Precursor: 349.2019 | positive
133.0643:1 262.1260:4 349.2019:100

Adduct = [M+H]+
Neutral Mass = 348.1950
Formula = C21H24N4O
Name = 6-(3,5-DIMETHYL-1H-PYRAZOL-1-YL)-N-{[4-(PROPAN-2-YL)PHENYL]METHYL}PYRIDINE-3-CARBOXAMIDE
Smiles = Cc1cc(C)n(-c2ccc(C(=O)NCc3ccc(C(C)C)cc3)cn2)n1
Instrument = Orbitrap ID-X
Collision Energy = 20% (normalized)
